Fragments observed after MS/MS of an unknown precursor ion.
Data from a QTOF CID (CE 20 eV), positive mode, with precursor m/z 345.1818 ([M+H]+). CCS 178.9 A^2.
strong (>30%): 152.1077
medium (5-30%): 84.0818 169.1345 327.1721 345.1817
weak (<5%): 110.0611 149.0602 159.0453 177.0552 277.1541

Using [M+H]+, the arithmetic 345.1818 - 1.0073 gives 344.1745 Da for M.
At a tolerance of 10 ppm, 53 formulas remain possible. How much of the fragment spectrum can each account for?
C12H24N8O2S +0.7 ppm, 89%
C19H24N2O4 +2.7 ppm, 91%
C17H26F2N2OS +3.3 ppm, 89%
C13H25N6O3P +5.7 ppm, 83%
C12H21FN8O3 +7.1 ppm, 83%
Formula C19H24N2O4 matches the most product ion signal (+2.7 ppm, 9 rings plus double bonds).
Fragment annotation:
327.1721 C19H23N2O3+, loss of water (H2O)
169.1345 C9H17N2O+, loss of C10H8O3
152.1077 C9H14NO+, loss of C10H11NO3
84.0818 C5H10N+, loss of C14H15NO4; tetrahydropyridinium (piperidine type)
Structural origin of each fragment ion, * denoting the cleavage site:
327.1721 *C(=O)c1ccccc1CCC(=O)NC1CCN(C(=O)C2CC2)CC1
169.1345 *NC1CCN(C(=O)C2CC2)CC1
152.1077 *C1CCN(C(=O)C2CC2)CC1
84.0818 *C1CCN(*)CC1
Identified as O=C(CCc1ccccc1C(=O)O)NC1CCN(C(=O)C2CC2)CC1 (molecular formula C19H24N2O4).
